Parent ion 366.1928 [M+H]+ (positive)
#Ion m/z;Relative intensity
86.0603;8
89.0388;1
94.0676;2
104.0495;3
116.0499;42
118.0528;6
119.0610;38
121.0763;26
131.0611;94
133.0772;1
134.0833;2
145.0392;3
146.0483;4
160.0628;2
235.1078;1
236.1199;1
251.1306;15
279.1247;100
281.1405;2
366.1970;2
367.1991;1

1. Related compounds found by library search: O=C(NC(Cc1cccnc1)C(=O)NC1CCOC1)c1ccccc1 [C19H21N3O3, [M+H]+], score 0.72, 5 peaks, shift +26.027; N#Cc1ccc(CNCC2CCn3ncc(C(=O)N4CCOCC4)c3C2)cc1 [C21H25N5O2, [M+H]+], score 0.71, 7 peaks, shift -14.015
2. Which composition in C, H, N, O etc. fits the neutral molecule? C20H23N5O2
3. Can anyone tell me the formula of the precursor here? C20H24N5O2+
4. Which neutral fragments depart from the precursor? C4H9NO (morpholine) to 279.1247
5. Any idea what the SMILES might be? c1cc(CN2CCOCC2)cc(-c2noc(C3CCc4cn[nH]c4C3)n2)c1
6. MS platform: Bruker timsTOF Pro 2
7. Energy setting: 40 eV
8. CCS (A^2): 180.7
